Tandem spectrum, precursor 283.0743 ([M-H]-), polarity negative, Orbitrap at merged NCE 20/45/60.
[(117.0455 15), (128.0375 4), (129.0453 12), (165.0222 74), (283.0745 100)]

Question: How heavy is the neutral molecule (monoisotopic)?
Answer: 284.0829
Question: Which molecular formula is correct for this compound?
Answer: C15H13ClN4
Question: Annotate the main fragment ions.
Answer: 129.0453 C8H5N2-, 128.0375 C8H4N2-
Question: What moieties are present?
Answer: aniline nitrogen, benzene ring, pyrimidine, aryl chloride
Question: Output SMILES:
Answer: c1ccc2nc(Nc3ccc(C)c(Cl)c3)nc(N)c2c1
Question: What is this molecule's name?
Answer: RPW-24
